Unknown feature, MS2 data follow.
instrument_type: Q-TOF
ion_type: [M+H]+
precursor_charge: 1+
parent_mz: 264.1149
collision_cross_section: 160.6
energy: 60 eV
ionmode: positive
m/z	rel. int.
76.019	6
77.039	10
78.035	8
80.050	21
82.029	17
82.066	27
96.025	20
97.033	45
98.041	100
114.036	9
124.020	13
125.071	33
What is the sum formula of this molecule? C13H14FN3O2
Any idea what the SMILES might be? O=C1CC2CCC(CN1)N2C(=O)c1ccncc1F
